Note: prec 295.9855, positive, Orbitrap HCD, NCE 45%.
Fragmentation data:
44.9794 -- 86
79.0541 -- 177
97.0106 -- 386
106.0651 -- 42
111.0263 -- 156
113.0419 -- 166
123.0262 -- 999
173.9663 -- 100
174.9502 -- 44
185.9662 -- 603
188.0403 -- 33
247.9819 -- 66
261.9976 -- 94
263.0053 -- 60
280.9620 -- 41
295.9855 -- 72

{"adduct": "[M+H-H2O]+", "precursor_ion": "C11H11BrN3S+", "formula": "C11H12BrN3OS", "smiles": "Cc1ccsc1C(O)CNc1ncc(Br)cn1"}
